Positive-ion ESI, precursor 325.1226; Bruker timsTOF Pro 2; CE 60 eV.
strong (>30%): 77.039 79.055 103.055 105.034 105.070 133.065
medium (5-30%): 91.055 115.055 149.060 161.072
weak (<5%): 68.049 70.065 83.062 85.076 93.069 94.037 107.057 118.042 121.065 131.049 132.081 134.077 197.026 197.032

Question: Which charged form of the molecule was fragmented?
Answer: [M+H]+
Question: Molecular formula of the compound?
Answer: C15H20N2O4S
Question: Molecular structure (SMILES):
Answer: CC(=O)NC1CCN(S(=O)(=O)c2ccc3c(c2)CCCO3)C1
